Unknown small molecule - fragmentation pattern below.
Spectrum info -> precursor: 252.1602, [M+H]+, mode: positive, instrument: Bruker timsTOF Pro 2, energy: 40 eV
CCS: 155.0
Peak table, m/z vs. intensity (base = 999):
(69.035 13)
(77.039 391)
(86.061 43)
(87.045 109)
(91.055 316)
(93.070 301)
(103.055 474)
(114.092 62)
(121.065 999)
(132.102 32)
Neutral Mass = 251.1521
Formula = C14H21NO3
Smiles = CCN(CCCC(=O)O)C(C)c1cccc(O)c1
